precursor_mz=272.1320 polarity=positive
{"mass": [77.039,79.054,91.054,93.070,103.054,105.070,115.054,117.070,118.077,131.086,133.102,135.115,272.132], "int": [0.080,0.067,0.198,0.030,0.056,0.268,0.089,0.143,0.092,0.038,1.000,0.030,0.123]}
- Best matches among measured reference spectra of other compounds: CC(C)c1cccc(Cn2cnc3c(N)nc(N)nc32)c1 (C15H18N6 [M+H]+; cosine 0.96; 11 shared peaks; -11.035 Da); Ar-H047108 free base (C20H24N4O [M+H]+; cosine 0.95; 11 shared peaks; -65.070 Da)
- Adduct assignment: [M+H]+
- Uncharged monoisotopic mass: 271.1242
- Which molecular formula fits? C13H21NO3S
- Major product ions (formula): 133.102 C10H13+, 131.086 C10H11+, 118.077 C9H10+, 117.070 C9H9+, 115.054 C9H7+, 77.039 C6H5+
- Rings/DBs: 4
- Suggested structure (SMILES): Cc1c(C)cc(C)c(C)c1S(=O)(=O)NCC(C)O
- Instrument: Bruker timsTOF Pro 2
- CE: stepped 20/40/60 eV
- Collision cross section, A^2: 166.2
